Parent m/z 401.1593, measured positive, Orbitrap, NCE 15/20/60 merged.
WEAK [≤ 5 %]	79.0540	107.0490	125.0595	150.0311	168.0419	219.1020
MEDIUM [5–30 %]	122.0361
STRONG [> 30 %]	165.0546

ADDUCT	[M+H]+
FORMULA	C22H24O7
GROUPS	ester; ketone; phenol; alcohol; methoxy; benzene ring
SMILES	c1c(O)cc(OC)c(C(=O)OC2(C)C(=O)C3=C(C=C(C=CC)OC3)CC2O)c1C
NAME	Kasanosin C
